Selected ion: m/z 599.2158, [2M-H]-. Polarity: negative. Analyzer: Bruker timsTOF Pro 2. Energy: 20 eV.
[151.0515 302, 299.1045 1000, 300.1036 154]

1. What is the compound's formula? C16H16N2O4
2. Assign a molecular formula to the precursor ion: C32H31N4O8-
3. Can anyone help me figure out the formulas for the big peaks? 299.1045 C16H15N2O4-, 151.0515 C7H7N2O2-
4. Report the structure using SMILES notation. Cn1cc(C(=O)NCC(C(=O)O)c2ccccc2)ccc1=O
5. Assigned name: 3-[(1-methyl-6-oxo-1,6-dihydropyridin-3-yl)formamido]-2-phenylpropanoic acid
